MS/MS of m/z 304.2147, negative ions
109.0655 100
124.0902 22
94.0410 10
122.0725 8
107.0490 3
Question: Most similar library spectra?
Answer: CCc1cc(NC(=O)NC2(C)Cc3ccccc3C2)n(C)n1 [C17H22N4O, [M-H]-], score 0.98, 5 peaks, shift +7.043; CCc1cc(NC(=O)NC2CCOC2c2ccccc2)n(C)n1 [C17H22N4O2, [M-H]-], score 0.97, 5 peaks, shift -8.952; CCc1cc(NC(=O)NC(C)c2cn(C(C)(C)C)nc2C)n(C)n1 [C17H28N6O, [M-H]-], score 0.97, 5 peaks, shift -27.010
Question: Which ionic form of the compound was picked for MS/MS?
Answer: [M-H]-
Question: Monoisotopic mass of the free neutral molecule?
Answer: 305.2216
Question: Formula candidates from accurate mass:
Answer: C16H27N5O (+1.4 ppm), C15H32ClN3O (-4.6 ppm), C15H31NO5 (+5.7 ppm); 7 CHNOPSFCl formulas within 10 ppm
Question: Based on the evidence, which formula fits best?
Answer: C16H27N5O
Question: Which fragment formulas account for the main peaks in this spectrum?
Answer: 122.0725 C6H8N3-; 94.0410 C4H4N3-
Question: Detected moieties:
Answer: tertiary amine, urea, piperidine, pyrazole
Question: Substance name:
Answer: 1-[1-(cyclopropylmethyl)piperidin-4-yl]-3-(3-ethyl-1-methyl-1H-pyrazol-5-yl)urea
Question: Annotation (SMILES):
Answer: CCc1cc(NC(=O)NC2CCN(CC3CC3)CC2)n(C)n1
Question: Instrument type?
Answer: Bruker timsTOF Pro 2
Question: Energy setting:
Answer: 60 eV
Question: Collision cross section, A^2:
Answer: 191.5
